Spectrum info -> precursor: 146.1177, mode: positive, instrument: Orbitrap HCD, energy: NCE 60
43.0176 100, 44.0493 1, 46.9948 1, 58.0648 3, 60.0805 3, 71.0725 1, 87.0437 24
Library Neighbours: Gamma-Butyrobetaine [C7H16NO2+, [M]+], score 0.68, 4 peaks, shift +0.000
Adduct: [M]+
Formula: C7H16NO2+
Class: Organic nitrogen compounds > Organonitrogen compounds > Quaternary ammonium salts
Groups: ester; quaternary ammonium
Name: acetylcholine
Smiles: C[N+](C)(C)CCOC(C)=O
Reported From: Homo sapiens
